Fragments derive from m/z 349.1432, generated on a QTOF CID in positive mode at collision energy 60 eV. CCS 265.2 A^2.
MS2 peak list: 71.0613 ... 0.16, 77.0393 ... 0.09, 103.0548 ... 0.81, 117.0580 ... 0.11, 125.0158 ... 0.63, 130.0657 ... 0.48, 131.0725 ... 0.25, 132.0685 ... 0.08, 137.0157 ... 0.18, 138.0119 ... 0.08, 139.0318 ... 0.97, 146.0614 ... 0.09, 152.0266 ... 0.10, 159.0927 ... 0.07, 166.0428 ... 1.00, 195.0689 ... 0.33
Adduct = [M+H]+
Neutral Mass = 348.1353
Precursor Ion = C17H22ClN4O2+
Fragments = 195.0689 C10H12ClN2+; 166.0428 C9H9ClN+; 131.0725 C9H9N+; 130.0657 C9H8N+; 125.0158 C7H6Cl+
Diagnostic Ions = 125.0158 = chlorobenzyl; 77.0393 = phenyl
Formula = C17H21ClN4O2
Rdbe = 9
Groups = lactam; tertiary amine; benzene ring; piperazine; aryl chloride
Smiles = CCCCc1noc(CN2CCNC(=O)C2c2ccccc2Cl)n1
Name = 4-[(3-butyl-1,2,4-oxadiazol-5-yl)methyl]-3-(2-chlorophenyl)piperazin-2-one
